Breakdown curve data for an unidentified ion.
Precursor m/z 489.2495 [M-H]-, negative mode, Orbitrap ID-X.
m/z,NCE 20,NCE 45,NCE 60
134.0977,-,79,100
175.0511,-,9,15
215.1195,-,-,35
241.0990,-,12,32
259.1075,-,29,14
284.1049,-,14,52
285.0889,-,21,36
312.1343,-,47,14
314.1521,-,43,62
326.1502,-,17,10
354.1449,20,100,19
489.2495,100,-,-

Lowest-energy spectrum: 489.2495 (C28H33N4O4-) on top. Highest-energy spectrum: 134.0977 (C9H12N-) on top.
Best-fit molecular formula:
C28H34N4O4
Putative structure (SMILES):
CC(C)c1ccc(NC(=O)CN2C(=O)C3CCCCN3c3ccc(C(=O)N4CCOCC4)cc32)cc1
